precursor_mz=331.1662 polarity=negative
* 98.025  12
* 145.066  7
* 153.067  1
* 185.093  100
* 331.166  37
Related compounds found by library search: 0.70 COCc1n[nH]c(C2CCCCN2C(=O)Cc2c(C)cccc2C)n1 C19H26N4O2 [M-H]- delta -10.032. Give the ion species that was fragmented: [M-H]-. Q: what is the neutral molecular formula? C18H24N2O4. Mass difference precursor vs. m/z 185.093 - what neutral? C10H10O. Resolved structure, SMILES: COCCN1CC(C(=O)NC2(CO)Cc3ccccc3C2)CC1=O. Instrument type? Bruker timsTOF Pro 2. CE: 20 eV. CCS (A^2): 185.9.
